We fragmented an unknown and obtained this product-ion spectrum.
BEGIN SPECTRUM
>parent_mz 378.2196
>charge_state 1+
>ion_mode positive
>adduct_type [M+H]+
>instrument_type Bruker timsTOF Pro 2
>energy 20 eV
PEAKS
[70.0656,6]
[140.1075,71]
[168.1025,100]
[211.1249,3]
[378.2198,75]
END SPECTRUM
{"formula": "C20H28FN3O3", "smiles": "COc1cc(F)ccc1N1CCN(C(=O)C2CCCN2C(=O)C(C)C)CC1"}
